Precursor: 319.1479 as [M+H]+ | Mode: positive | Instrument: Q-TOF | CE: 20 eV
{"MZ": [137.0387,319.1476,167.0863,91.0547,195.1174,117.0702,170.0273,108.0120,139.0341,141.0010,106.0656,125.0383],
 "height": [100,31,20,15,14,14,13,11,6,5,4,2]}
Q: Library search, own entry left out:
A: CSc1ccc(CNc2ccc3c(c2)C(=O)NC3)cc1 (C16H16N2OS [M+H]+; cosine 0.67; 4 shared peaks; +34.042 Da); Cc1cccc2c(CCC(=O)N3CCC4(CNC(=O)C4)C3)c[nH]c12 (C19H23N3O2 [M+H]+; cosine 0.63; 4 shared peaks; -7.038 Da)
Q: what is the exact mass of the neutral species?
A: 318.1402
Q: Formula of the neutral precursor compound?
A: C17H22N2O2S
Q: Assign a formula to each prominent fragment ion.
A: 195.1174 C15H15+; 167.0863 C13H11+; 117.0702 C9H9+; 108.0120 C2H6NO2S+; 91.0547 C7H7+
Q: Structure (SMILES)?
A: CN(C)S(=O)(=O)NCCC(c1ccccc1)c1ccccc1
